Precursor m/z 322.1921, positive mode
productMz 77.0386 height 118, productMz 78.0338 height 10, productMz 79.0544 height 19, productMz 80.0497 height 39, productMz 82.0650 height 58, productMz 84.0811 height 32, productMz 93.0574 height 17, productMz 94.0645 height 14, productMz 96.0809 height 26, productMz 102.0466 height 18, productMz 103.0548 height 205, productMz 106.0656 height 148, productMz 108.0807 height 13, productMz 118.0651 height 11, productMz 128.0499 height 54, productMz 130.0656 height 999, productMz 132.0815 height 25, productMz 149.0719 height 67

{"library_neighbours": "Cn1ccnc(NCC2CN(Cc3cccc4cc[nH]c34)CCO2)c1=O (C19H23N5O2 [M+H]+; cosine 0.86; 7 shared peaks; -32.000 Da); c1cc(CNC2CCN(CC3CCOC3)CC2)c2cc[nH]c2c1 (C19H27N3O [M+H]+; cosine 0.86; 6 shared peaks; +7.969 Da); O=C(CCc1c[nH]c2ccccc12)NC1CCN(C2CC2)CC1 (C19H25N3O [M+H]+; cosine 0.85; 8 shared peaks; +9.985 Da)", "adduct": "[M+H]+", "neutral_mass": "321.1841", "formula": "C20H23N3O", "diagnostic_ions": "84.0811 = tetrahydropyridinium (piperidine type), 77.0386 = phenyl", "groups": "amide, benzene ring, indole, piperidine", "smiles": "O=C(CCn1ccc2ccccc21)N1CCC(n2cccc2)CC1", "instrument": "Bruker timsTOF Pro 2", "collision_energy": "60 eV", "ccs": "178.8"}
